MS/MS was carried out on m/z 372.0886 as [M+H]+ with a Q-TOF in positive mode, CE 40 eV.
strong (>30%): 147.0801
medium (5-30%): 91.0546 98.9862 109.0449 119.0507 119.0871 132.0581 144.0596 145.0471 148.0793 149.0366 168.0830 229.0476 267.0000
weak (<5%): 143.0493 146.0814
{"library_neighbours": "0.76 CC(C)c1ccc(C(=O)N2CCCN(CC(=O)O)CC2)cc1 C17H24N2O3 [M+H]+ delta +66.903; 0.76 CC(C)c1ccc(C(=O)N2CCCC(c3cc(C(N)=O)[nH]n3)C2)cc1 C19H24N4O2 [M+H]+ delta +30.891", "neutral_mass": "371.0803", "formula": "C17H16F3NO3S", "diagnostic_ions": "91.0546 = benzyl/tropylium", "smiles": "O=S(=O)(NCC1CCOc2ccccc21)c1ccccc1C(F)(F)F"}
